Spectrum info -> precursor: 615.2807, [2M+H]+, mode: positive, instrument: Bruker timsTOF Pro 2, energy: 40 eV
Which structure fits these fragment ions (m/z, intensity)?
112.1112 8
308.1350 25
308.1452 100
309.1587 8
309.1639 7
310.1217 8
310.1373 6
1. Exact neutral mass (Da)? 307.1354
2. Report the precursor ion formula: C30H43N6O4S2+
3. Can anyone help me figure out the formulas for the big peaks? 112.1112 C7H14N+
4. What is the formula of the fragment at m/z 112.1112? C7H14N+
5. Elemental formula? C15H21N3O2S
6. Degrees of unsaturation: 7
7. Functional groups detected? tertiary amine; nitrile; sulfonamide; benzene ring; piperidine
8. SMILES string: CN1CCC(CN(C)S(=O)(=O)c2cccc(C#N)c2)CC1
